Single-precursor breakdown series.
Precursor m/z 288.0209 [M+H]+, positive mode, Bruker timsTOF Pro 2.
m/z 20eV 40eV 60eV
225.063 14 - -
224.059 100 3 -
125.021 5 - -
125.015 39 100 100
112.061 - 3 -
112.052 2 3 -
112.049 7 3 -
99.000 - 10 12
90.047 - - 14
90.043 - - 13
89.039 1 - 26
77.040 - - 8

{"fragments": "125.015 C7H6Cl+, 90.047 C7H6+, 89.039 C7H5+", "formula": "C10H10ClN3O3S", "smiles": "n1nc(S(=O)(=O)Cc2ccc(Cl)cc2)n(C)c1O", "name": "5-[(4-chlorophenyl)methanesulfonyl]-4-methyl-4H-1,2,4-triazol-3-ol"}
